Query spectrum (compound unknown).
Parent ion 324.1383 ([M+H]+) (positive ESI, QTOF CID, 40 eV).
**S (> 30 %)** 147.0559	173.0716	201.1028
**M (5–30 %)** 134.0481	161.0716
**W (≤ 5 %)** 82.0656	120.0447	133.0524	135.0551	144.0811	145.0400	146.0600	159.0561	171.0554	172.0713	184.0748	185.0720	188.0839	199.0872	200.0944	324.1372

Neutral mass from [M+H]+: 324.1383 - 1.0073 = 323.1310 Da.
Accurate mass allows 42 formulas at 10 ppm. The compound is C15H21N3O3S (+2.0 ppm, 7 rings plus double bonds).
Fragment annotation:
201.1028 C12H13N2O+, loss of C3H9NO2S
173.0716 C10H9N2O+, loss of C5H13NO2S
161.0716 C9H9N2O+, loss of C6H13NO2S
147.0559 C8H7N2O+, loss of C7H15NO2S
134.0481 C7H6N2O+, loss of C8H16NO2S
Parts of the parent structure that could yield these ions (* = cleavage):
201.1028 *C1CCN(c2nc3ccccc3o2)CC1
134.0481 *N(*)c1nc2ccccc2o1
Name: N-[1-(1,3-benzoxazol-2-yl)piperidin-4-yl]propane-1-sulfonamide; Formula: C15H21N3O3S; SMILES: CCCS(=O)(=O)NC1CCN(c2nc3ccccc3o2)CC1
